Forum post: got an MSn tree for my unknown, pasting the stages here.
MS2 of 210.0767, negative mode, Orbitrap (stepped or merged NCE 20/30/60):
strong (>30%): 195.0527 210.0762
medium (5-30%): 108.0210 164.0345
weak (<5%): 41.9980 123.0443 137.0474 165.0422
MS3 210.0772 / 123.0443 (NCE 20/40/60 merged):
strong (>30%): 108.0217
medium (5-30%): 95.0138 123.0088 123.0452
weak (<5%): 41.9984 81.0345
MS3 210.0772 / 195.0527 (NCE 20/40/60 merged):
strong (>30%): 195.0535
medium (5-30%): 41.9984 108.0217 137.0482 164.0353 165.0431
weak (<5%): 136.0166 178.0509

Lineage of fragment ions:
C10H12NO4-, minus C3H5NO2 gives C7H7O2-
C10H12NO4-, minus CH3 gives C9H9NO4-
Adduct: [M-H]-
Formula: C10H13NO4
Class: Benzenoids > Phenols
Smiles: COc1cc(C(=O)NCCO)ccc1O
Name: Bryonamide B
